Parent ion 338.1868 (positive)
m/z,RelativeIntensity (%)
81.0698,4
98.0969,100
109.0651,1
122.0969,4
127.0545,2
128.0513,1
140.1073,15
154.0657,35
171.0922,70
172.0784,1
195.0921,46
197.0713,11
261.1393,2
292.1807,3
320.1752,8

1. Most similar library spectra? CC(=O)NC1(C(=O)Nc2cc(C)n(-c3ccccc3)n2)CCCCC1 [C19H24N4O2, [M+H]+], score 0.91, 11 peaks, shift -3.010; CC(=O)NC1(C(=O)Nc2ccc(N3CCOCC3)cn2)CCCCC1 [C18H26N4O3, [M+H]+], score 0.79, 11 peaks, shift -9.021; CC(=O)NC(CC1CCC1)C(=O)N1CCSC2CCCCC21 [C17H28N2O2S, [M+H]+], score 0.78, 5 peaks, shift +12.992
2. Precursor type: [M+H]+
3. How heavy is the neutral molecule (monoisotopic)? 337.1790
4. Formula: C20H23N3O2
5. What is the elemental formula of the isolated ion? C20H24N3O2+
6. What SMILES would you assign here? CC(=O)NC1(C(=O)Nc2ccc(-c3ccccc3)cn2)CCCCC1
7. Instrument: Bruker timsTOF Pro 2
8. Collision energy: 40 eV
9. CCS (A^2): 187.3
